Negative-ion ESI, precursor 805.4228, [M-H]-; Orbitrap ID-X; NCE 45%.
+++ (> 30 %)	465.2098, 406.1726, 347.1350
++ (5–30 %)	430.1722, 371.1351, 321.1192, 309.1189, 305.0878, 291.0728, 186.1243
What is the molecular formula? C42H56F2N8O6
Exercise: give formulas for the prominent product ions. 186.1243 C8H16N3O2-
Can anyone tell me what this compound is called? Birinapant
Annotation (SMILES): CCC(NC(=O)C(C)NC)C(=O)N1CC(O)CC1Cc1c(-c2[nH]c3cc(F)ccc3c2CC2CC(O)CN2C(=O)C(CC)NC(=O)C(C)NC)[nH]c2cc(F)ccc12
